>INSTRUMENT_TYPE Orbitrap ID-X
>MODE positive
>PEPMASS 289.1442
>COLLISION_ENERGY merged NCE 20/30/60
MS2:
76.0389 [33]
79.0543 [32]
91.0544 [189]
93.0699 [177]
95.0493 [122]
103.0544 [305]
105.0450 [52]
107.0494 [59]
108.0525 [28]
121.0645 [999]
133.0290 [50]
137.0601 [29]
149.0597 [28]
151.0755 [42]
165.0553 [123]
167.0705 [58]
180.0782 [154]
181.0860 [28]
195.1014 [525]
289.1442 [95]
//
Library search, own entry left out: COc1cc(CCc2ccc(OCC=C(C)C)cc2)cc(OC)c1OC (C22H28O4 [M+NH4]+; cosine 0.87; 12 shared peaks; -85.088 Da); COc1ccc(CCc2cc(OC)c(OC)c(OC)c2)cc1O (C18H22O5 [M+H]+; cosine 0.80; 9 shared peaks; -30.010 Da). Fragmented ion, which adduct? [M+H]+. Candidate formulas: C12H23F3O2S (-0.6 ppm), C9H22ClFN4O3 (+1.7 ppm), C17H20O4 (+2.7 ppm), C7H18F2N6O4 (+4.0 ppm), C15H25FS2 (-4.3 ppm); 13 CHNOPSFCl formulas within 5 ppm. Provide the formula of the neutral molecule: C17H20O4. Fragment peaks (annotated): 195.1014 C11H15O3+, 121.0645 C8H9O+, 103.0544 C8H7+. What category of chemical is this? Phenylpropanoids and polyketides / Stilbenes. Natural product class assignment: Shikimates and Phenylpropanoids > Stilbenoids > Monomeric stilbenes. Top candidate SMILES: COc1cc(CCc2ccccc2O)cc(OC)c1OC. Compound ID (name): Batatasin V. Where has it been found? Empetrum nigrum, Dioscorea preussii and others.
